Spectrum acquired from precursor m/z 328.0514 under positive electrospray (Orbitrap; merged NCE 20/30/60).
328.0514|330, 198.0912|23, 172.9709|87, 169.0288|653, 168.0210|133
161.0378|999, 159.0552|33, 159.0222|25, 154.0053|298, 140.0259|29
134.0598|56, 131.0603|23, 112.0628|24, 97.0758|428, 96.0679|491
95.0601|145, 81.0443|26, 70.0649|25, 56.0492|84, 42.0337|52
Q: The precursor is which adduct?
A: [M+H]+
Q: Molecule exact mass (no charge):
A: 327.0444
Q: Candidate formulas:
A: C10H18Cl2F3NOS (+0.9 ppm), C13H14ClN3O3S (-1.0 ppm), C8H15Cl2N7OS (+1.6 ppm), C20H10NO2P (-2.4 ppm); 48 CHNOPSFCl formulas within 5 ppm
Q: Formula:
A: C13H14ClN3O3S
Q: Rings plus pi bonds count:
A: 8
Q: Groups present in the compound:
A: aniline nitrogen, sulfonamide, benzene ring, pyrazole, aryl chloride
Q: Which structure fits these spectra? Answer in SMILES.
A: Cc1n[nH]c(C)c1S(=O)(=O)N1CCOc2ccc(Cl)cc21
Q: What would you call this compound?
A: 6-chloro-4-[(3,5-dimethyl-1H-pyrazol-4-yl)sulfonyl]-3,4-dihydro-2H-1,4-benzoxazine
